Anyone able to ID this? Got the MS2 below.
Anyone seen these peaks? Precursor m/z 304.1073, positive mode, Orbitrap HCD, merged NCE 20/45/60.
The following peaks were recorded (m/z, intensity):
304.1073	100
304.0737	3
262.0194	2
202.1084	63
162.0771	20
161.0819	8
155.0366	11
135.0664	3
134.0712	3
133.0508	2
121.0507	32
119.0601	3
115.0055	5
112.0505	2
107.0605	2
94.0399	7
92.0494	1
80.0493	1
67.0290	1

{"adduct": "[M+H]+", "formula": "C13H14ClN7", "smiles": "Cc1nnc2c(N3CC(Cn4cc(Cl)cn4)C3)nccn12"}
